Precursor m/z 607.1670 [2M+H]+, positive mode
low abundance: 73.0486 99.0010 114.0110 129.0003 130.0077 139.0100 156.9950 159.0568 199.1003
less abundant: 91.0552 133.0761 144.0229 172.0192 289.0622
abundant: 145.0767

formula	C13H13N5O2S
fragments	145.0767 C9H9N2+, 133.0761 C8H9N2+, 91.0552 C7H7+
smiles	Cc1cccc(-c2noc(Cn3cnnc3S(C)=O)n2)c1
instrument	Bruker timsTOF Pro 2
collision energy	60 eV
ccs	230.3
